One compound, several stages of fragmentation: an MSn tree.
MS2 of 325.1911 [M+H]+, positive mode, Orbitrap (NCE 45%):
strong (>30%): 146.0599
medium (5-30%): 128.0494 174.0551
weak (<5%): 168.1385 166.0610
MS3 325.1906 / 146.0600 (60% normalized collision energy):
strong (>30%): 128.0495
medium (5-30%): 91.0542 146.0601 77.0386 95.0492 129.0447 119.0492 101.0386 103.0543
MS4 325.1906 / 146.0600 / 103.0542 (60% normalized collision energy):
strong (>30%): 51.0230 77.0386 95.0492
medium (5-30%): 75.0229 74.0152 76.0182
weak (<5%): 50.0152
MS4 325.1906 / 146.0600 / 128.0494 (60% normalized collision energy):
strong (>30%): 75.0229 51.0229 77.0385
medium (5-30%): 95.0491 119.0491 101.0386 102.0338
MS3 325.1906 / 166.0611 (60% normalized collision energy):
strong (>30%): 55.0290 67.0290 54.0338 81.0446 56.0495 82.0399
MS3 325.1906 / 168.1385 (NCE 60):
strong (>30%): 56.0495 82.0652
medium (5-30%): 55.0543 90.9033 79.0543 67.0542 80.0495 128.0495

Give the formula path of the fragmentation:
C20H25N2O2+, minus C10H7NO gives C10H18NO+
- What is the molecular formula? C20H24N2O2
- Elucidated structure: O=C(c1nccc2ccccc12)N1CCC(C2CCOCC2)CC1
- Library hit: 1-[4-(oxan-4-yl)piperidine-1-carbonyl]isoquinoline
